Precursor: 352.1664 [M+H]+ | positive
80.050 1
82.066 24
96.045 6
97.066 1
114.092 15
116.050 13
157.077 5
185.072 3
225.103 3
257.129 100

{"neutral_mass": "351.1583", "candidate_formulas": "C13H27ClN5O2P (+0.1 ppm), C20H21N3O3 (+2.4 ppm), C16H25F3NO2P (+4.6 ppm), C13H26FN5OS2 (+8.1 ppm), C14H26ClN3O5 (+8.6 ppm); 51 CHNOPSFCl formulas within 10 ppm", "formula": "C20H21N3O3", "rdbe": "12", "groups": "amide; methoxy; nitrile; benzene ring; pyridine; pyrrolidine", "smiles": "C1C(OC)CN(C(=O)Cc2ccc(C#N)cc2)C1COc1cccnc1", "instrument": "Bruker timsTOF Pro 2", "collision_energy": "40 eV", "ccs": "180.3"}
